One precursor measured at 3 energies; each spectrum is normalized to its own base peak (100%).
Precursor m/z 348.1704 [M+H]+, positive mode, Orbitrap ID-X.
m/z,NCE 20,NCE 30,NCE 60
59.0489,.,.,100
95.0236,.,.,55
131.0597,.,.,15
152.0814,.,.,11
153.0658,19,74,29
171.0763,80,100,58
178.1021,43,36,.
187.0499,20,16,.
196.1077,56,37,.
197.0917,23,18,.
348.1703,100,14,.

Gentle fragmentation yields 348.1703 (C18H23FN3O3+) as the main ion, while stronger fragmentation makes 59.0489 (C3H7O+) the main ion.
1. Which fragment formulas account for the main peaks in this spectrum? 197.0917 C9H13N2O3+, 196.1077 C9H14N3O2+, 187.0499 C10H7N2O2+, 178.1021 C11H13FN+, 153.0658 C7H9N2O2+, 152.0814 C7H10N3O+, 95.0236 C4H3N2O+, 59.0489 C3H7O+
2. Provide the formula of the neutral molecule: C18H22FN3O3
3. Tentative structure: COCCn1ccc(C(=O)N2CCOC(c3cccc(F)c3)C2C)n1
